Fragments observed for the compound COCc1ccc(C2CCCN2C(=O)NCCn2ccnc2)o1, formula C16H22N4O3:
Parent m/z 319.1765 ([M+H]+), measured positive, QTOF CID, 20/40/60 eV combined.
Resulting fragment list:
79.0548	12.1
105.0709	34.0
133.0660	40.2
139.0875	15.0
150.0924	100.0
219.1131	14.0
251.1394	54.2
287.1507	81.2
